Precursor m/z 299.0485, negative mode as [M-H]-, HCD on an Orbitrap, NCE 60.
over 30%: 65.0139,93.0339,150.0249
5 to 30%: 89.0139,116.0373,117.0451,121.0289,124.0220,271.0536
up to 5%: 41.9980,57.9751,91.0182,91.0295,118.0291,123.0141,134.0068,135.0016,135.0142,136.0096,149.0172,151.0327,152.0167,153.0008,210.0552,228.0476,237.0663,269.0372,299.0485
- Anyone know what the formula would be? C15H12N2O3S
- Record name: N-(3-cyano-4,5-dimethylthiophen-2-yl)-1,3-benzodioxole-5-carboxamide
- Putative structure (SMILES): Cc1sc(NC(=O)c2ccc3c(c2)OCO3)c(C#N)c1C
